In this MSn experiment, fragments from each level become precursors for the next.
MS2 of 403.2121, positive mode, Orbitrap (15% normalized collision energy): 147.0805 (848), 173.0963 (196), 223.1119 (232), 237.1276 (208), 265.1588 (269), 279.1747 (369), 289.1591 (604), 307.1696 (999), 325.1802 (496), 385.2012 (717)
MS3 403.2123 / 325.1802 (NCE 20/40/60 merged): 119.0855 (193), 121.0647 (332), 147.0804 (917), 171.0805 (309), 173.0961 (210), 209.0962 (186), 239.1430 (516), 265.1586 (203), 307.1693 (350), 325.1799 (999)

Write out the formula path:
C23H31O6+, minus C2H6O3 gives C21H25O3+
adduct	[M+H]+
formula	C23H30O6
class	Lipids and lipid-like molecules > Steroids and steroid derivatives > Pregnane steroids
np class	Terpenoids; Steroids; Pregnane steroids
name	prednisolone acetate
smiles	CC(=O)OCC(=O)C1(O)CCC2C3CCC4=CC(=O)C=CC4(C)C3C(O)CC21C
